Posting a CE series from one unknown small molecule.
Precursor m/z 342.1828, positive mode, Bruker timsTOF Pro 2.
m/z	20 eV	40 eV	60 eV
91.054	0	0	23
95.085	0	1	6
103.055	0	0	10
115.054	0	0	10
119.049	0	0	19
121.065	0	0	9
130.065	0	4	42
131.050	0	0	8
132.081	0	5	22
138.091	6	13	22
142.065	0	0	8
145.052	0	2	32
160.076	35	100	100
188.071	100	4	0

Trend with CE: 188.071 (C11H10NO2+) dominant early, 160.076 (C10H10NO+) dominant late.
- How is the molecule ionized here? [M+H]+
- Annotated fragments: 188.071 C11H10NO2+; 160.076 C10H10NO+; 145.052 C9H7NO+; 138.091 C8H12NO+; 132.081 C9H10N+; 130.065 C9H8N+; 119.049 C8H7O+; 115.054 C9H7+
- Which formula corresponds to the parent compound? C19H23N3O3
- Connectivity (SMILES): O=C1CC2(NC(=O)CN3CCc4ccccc4C3=O)CCCCC2N1
